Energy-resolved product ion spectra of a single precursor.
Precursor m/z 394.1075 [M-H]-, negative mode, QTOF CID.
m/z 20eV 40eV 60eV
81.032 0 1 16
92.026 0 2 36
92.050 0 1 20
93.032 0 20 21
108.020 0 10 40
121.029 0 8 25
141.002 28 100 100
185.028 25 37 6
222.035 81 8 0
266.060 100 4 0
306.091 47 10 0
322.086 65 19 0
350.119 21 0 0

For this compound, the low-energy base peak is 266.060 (C11H12N3O3S-) and the high-energy base peak is 141.002 (C6H5O2S-).
fragments	350.119 C16H20N3O4S-, 322.086 C14H16N3O4S-, 306.091 C14H16N3O3S-, 266.060 C11H12N3O3S-, 185.028 C8H9O3S-, 141.002 C6H5O2S-, 121.029 C7H5O2-, 92.050 C6H6N-
formula	C17H21N3O6S
smiles	CCOc1ccc(S(=O)(=O)Nc2ccn(C3CCOCC3)n2)cc1C(=O)O
name	2-ethoxy-5-{[1-(oxan-4-yl)-1H-pyrazol-3-yl]sulfamoyl}benzoic acid
